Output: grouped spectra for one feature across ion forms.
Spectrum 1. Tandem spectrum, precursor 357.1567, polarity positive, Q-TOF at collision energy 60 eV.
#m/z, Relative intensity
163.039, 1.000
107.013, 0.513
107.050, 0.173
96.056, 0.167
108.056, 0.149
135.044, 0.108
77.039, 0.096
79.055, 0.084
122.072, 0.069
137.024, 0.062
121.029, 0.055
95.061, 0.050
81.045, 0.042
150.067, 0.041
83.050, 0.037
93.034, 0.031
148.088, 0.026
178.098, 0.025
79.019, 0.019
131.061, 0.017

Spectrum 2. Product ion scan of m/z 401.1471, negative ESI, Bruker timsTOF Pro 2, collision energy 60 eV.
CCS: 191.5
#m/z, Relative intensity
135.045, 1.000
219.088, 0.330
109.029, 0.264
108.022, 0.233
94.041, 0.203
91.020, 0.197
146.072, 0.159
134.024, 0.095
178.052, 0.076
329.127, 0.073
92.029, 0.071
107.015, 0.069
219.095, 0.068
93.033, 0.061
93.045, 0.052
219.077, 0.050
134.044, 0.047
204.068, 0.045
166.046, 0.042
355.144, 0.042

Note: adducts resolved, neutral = 356.1494 from 357.1567 as [M+H]+; 356.1489 from 401.1471 as [M+HCOO]-.
State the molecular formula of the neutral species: C18H20N4O4. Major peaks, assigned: from the [M+H]+ precursor, 163.039 C9H7O3+, 108.056 C5H6N3+, 107.050 C7H7O+, 107.013 C6H3O2+, 96.056 C4H6N3+. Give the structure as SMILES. O=C(NC1CCOCC1Nc1ccncn1)c1cccc2c1OCCO2.
